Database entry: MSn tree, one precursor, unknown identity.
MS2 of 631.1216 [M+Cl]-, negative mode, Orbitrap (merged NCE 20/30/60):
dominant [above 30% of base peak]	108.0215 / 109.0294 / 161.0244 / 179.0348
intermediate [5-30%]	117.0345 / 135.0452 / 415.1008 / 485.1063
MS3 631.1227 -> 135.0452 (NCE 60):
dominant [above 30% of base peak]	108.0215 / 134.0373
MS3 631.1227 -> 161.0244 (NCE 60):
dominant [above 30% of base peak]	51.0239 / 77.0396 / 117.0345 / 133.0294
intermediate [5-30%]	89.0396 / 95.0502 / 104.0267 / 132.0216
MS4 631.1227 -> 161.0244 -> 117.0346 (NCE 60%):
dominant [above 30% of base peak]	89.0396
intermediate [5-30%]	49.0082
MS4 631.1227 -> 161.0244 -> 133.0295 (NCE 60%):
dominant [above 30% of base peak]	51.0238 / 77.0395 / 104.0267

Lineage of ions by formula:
C30H28ClO13- -(C22H21ClO11)-> C8H7O2-
C30H28ClO13- -(C21H23ClO10)-> C9H5O3- -(CO2)-> C8H5O-
C30H28ClO13- -(C21H23ClO10)-> C9H5O3- -(CO)-> C8H5O2-
Q: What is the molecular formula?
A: C30H28O13
Q: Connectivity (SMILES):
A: O=C1C=CC(O)(C=CC(=O)OCC2OC(Oc3ccc(O)cc3)C(O)C(OC(=O)C=CC3(O)C=CC(=O)C=C3)C2O)C=C1
